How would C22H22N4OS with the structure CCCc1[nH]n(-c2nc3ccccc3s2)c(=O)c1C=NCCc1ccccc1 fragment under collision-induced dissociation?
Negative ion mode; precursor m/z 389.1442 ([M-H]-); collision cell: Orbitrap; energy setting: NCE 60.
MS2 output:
148.010,100.0 149.017,52.3 297.082,47.7 283.066,39.1 285.082,16.9 255.034,16.1 41.998,9.6 120.020,7.2 65.998,5.0 176.028,3.9 258.070,3.8 121.076,3.7 227.016,3.3 118.066,3.0 254.077,2.9
